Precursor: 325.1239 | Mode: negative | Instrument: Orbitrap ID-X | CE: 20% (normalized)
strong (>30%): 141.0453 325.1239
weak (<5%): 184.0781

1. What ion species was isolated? [M-H]-
2. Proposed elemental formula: C16H18N6S
3. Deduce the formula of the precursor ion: C16H17N6S-
4. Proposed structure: CCN(CC)Cc1nnc2sc(-c3c[nH]c4ccccc34)nn12
